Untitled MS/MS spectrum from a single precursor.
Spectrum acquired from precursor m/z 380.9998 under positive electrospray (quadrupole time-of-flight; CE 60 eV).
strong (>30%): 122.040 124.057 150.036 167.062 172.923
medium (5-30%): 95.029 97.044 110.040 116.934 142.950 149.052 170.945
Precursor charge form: [M+H]+. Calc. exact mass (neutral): 379.9920. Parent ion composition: C14H11BrFN4O3+. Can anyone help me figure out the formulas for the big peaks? 167.062 C8H8FN2O+, 150.036 C8H5FNO+, 122.040 C7H5FN+. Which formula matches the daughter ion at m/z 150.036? C8H5FNO+. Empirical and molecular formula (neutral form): C14H10BrFN4O3. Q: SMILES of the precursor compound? NC(=O)c1cc(NCc2nnc(-c3ccc(Br)o3)o2)ccc1F.
